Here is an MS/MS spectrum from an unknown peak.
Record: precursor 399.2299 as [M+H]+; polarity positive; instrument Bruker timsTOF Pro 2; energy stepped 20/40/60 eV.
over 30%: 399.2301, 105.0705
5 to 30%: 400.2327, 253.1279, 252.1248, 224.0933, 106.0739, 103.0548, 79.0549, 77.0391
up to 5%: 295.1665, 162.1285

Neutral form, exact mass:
398.2219
Composition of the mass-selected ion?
C24H27N6+
Which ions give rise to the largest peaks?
252.1248 C14H14N5+, 105.0705 C8H9+, 103.0548 C8H7+, 79.0549 C6H7+, 77.0391 C6H5+
What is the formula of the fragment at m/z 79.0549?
C6H7+
What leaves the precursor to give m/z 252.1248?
C10H13N
Telltale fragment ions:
77.0391 = phenyl
Formula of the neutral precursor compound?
C24H26N6
Total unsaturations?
15
Which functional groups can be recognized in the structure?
tertiary amine, aniline nitrogen, benzene ring, pyrazole, pyrimidine
Top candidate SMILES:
Cc1ccc(CN2CCCN(c3ncnc4c3cnn4-c3ccccc3)CC2)cc1
